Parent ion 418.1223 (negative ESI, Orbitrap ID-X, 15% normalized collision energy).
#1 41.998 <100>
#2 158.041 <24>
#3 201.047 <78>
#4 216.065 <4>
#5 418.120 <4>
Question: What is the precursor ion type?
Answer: [M-H]-
Question: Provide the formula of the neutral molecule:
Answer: C20H19F2N3O5
Question: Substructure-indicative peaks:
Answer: 41.998 = cyanate
Question: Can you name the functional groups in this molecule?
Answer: lactam, urea, benzene ring
Question: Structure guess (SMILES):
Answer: O=C(Nc1ccc(OC(F)F)cc1)NC1CC(=O)N(c2ccc3c(c2)OCCO3)C1
